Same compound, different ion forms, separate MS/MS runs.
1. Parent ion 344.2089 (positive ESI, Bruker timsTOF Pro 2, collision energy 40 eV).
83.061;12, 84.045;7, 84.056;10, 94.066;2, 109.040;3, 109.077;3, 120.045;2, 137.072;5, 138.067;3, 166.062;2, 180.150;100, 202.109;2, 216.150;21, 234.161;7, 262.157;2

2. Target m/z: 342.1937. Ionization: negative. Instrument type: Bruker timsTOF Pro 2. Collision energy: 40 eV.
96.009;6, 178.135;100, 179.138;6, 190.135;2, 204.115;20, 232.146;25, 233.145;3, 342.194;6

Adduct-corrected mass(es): 343.2016 from 344.2089 as [M+H]+; 343.2010 from 342.1937 as [M-H]-.
Q: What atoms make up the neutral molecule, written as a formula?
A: C18H25N5O2
Q: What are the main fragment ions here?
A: from the [M+H]+ precursor, 234.161 C13H20N3O+; 216.150 C13H18N3+; 180.150 C10H18N3+; 84.056 C3H6N3+; 83.061 C4H7N2+
Q: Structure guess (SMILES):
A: O=C(CCc1nc(C2CC2)no1)Nc1cc(C2CCCCCC2)[nH]n1
